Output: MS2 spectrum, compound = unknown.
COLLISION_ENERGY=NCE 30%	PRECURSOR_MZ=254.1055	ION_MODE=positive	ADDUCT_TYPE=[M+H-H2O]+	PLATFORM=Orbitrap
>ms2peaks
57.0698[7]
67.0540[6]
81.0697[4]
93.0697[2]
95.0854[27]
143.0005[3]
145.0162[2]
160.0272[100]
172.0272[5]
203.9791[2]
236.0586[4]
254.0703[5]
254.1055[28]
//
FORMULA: C12H18ClN3O2
SMILES: C1CCCC(O)(CNc2nc(OC)ncc2Cl)C1
